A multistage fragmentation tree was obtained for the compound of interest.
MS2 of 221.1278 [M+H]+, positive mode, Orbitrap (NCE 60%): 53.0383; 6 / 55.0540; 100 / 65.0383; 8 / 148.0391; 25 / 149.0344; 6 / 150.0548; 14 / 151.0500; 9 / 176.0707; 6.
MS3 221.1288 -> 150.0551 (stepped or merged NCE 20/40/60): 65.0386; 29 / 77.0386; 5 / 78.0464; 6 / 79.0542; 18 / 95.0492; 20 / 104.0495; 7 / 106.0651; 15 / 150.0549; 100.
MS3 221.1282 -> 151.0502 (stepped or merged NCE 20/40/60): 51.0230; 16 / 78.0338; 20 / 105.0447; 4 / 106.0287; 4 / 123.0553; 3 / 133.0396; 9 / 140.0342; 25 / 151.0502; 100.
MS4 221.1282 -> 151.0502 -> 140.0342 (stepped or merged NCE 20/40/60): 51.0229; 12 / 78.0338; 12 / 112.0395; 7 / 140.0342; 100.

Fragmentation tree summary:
C12H17N2O2+ -(C4H9N)-> C8H8NO2+
Formula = C12H16N2O2
Smiles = c1cc(N2CCC(N)CC2)ccc1C(=O)O
